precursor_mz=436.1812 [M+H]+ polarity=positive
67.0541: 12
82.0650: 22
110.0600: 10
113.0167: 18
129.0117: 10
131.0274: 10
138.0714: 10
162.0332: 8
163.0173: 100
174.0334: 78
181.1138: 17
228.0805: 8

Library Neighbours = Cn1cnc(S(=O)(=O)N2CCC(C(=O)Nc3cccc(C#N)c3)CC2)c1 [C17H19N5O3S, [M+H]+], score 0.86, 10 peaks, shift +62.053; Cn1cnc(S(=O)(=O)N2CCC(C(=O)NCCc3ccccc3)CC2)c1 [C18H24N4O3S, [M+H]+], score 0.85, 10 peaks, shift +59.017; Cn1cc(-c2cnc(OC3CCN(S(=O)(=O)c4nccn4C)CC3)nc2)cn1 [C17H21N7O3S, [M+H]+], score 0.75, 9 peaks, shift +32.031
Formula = C20H26FN5O3S
Fragments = 181.1138 C10H14FN2+; 174.0334 C5H8N3O2S+; 82.0650 C5H8N+
Smiles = Cn1cnc(S(=O)(=O)N2CCC(C(=O)N3CCN(c4ccc(F)cc4)CC3)CC2)c1
Name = 1-(4-FLUOROPHENYL)-4-{1-[(1-METHYL-1H-IMIDAZOL-4-YL)SULFONYL]PIPERIDINE-4-CARBONYL}PIPERAZINE
Instrument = Orbitrap ID-X
Collision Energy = NCE 60%
